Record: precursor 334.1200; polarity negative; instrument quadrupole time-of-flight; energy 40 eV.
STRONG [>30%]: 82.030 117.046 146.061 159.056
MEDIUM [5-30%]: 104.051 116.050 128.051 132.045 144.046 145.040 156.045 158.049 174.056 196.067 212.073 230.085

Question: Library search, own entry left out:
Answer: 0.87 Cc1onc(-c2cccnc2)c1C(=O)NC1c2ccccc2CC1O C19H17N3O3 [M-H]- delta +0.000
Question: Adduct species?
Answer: [M-H]-
Question: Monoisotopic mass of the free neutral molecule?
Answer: 335.1270
Question: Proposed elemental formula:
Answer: C19H17N3O3
Question: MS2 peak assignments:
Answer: 159.056 C9H7N2O-; 146.061 C9H8NO-; 128.051 C9H6N-; 117.046 C7H5N2-; 82.030 C4H4NO-
Question: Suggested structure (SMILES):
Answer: Cc1onc(-c2ccccn2)c1C(=O)NC1c2ccccc2CC1O
